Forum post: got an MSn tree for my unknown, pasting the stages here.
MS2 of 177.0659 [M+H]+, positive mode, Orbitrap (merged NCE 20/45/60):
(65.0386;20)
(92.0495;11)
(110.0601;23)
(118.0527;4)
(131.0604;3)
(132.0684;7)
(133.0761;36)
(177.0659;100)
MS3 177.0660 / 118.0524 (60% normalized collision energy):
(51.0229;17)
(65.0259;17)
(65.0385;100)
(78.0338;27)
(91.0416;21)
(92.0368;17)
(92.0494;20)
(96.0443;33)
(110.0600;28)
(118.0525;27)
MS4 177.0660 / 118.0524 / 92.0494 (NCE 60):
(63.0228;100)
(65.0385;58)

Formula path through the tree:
C9H9N2O2+, minus C2H3O2 gives C7H6N2+, minus CN gives C6H6N+
formula	C9H8N2O2
smiles	n1cc(C(=O)O)n2ccc(C)cc12
